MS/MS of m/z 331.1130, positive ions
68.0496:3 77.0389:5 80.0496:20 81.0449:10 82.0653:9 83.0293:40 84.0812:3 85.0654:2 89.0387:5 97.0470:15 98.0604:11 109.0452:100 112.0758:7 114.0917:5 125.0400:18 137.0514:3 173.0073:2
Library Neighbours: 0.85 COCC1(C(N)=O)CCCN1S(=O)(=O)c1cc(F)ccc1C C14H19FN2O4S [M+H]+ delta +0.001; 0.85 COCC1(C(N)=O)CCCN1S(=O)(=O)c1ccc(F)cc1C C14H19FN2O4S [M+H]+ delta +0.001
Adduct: [M+H]+
Candidate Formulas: C11H20F2N2O5S (-1.1 ppm), C14H19FN2O4S (+2.3 ppm), C10H18F3N4O3P (-3.4 ppm); 74 CHNOPSFCl formulas within 10 ppm
Formula: C14H19FN2O4S
Smiles: COCC1(C(N)=O)CCCN1S(=O)(=O)c1ccc(C)cc1F
Instrument: Bruker timsTOF Pro 2
Collision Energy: 60 eV
Ccs: 166.6
